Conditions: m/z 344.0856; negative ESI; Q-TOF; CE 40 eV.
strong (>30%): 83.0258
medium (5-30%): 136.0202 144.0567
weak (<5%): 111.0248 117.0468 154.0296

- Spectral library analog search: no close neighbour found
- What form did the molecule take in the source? [M-H]-
- Possible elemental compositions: C17H13F2N3O3 (+1.1 ppm), C14H17ClF5NO (+2.9 ppm), C9H18ClF2N7OS (-6.2 ppm), C12H19F4N3S2 (-8.0 ppm); 85 CHNOPSFCl formulas within 10 ppm
- Anyone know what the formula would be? C17H13F2N3O3
- Structural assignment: c1cccc(F)c1C(NC(=O)c1cc(F)ccc1O)c1noc(C)n1
